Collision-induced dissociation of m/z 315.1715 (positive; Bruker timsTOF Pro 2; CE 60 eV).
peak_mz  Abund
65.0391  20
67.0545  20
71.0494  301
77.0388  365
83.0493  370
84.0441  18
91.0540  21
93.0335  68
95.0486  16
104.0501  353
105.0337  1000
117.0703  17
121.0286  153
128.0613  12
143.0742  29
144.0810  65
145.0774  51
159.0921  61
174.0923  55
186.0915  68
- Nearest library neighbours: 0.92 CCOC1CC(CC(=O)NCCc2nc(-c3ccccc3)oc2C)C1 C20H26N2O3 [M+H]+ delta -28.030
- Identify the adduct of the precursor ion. [M+H]+
- Formula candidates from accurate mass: C18H22N2O3 (+3.8 ppm), C15H26ClF3O (+5.7 ppm), C13H22F4N2O2 (+7.9 ppm); 36 CHNOPSFCl formulas within 10 ppm
- MolecularFormula: C18H22N2O3
- List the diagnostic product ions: 77.0388 = phenyl
- Determine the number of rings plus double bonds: 9
- Best-matching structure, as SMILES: Cc1oc(-c2ccccc2)nc1CCNC(=O)CC1CCCO1
